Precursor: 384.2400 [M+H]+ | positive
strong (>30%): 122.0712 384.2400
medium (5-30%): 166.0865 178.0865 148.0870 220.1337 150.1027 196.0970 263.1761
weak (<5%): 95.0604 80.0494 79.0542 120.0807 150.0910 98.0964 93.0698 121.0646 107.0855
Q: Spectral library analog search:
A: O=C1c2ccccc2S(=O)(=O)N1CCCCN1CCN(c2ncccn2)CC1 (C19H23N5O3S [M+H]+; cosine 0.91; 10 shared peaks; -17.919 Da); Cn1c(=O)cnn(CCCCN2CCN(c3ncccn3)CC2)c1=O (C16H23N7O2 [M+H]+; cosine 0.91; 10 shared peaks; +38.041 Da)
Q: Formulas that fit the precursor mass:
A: C21H29N5O2 (+1.6 ppm), C13H33N7O4S (+3.3 ppm), C16H30ClN9 (+3.8 ppm), C16H29F4N5O (+5.0 ppm); 17 CHNOPSFCl formulas within 5 ppm
Q: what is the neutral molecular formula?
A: C21H29N5O2
Q: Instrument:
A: Orbitrap ID-X
Q: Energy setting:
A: NCE 20/45/60 merged
